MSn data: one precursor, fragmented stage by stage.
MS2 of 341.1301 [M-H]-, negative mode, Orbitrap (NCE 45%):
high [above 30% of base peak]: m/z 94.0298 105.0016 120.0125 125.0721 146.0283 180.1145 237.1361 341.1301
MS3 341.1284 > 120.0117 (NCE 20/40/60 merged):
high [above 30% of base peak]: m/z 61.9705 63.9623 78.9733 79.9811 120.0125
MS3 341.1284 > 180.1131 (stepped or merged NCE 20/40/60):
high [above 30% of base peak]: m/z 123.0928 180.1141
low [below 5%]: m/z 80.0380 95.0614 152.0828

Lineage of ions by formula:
C14H21N4O4S- -(C11H15N3O2)-> C3H6NO2S-
C14H21N4O4S- -(C5H7NO3S)-> C9H14N3O-
Formula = C14H22N4O4S
Smiles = Cn1cc(N2CCC(NS(=O)(=O)C3CC3)CC2)c(=O)n(C)c1=O
Name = N-[1-(1,3-dimethyl-2,4-dioxo-1,2,3,4-tetrahydropyrimidin-5-yl)piperidin-4-yl]cyclopropanesulfonamide
